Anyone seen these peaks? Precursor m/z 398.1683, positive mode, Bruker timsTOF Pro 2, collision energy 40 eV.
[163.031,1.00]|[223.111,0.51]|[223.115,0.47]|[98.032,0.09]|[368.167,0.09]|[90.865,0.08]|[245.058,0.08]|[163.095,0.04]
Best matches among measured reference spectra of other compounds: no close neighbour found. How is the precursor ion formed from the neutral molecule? [M+H]+. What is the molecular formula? C19H22F3N3O3. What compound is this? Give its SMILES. O=C(NC1CCN(C(=O)C2CC(=O)N(CC(F)(F)F)C2)CC1)c1ccccc1.
